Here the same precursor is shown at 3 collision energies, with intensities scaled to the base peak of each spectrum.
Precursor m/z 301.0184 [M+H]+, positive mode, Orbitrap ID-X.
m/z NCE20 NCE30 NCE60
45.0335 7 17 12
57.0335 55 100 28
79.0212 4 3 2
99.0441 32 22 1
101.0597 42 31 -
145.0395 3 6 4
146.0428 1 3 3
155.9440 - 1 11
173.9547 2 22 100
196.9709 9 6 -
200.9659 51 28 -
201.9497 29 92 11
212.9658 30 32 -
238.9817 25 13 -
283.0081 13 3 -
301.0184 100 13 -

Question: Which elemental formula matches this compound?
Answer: C11H13BrN2O3
Question: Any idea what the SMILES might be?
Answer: O=C(NCC1COCCO1)c1ncccc1Br
